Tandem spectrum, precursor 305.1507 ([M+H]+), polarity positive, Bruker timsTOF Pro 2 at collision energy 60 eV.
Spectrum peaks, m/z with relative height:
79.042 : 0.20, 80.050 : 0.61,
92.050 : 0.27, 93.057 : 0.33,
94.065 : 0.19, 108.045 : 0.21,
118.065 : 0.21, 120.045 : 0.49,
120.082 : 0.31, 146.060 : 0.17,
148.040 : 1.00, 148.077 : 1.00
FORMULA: C16H20N2O4
SMILES: C(=O)(O)C1(CNC(=O)C2CCOC2c2ccncc2)CCC1
